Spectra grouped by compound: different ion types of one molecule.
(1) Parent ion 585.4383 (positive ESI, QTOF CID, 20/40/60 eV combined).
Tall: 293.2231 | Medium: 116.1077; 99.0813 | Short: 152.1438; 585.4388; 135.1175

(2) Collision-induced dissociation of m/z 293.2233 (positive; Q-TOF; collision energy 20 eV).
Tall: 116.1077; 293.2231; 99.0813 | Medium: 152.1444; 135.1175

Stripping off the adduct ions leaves 292.2155 from 585.4383 as [2M+H]+; 292.2160 from 293.2233 as [M+H]+.
Composition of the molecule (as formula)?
C17H28N2O2
Identify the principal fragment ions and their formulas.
from the [2M+H]+ precursor, 293.2231 C17H29N2O2+, 152.1438 C10H18N+, 116.1077 C6H14NO+, 99.0813 C6H11O+
So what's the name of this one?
1-[(oxan-4-yl)methyl]-3-{tricyclo[5.2.1.0,2,6]decan-8-yl}urea
Top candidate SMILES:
O=C(NCC1CCOCC1)NC1CC2CC1C1CCCC21
